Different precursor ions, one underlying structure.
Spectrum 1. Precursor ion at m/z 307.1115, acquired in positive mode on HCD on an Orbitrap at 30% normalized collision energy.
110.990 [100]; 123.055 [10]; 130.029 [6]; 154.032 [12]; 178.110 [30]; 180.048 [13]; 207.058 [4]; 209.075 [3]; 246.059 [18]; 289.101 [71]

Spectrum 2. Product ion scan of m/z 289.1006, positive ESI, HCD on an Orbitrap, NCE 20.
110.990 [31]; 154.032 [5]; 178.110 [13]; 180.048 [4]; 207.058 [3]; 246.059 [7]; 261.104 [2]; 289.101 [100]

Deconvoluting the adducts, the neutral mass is 306.1042 from 307.1115 as [M+H]+, 306.1039 from 289.1006 as [M+H-H2O]+.
1. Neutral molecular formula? C15H18N2O3S
2. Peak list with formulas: from the [M+H-H2O]+ precursor, 246.059 C13H12NO2S+, 180.048 C9H10NOS+, 178.110 C10H14N2O+, 154.032 C7H8NOS+, 110.990 C5H3OS+
3. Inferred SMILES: OC(CN1CCN(C(=O)c2cccs2)CC1)c1ccco1
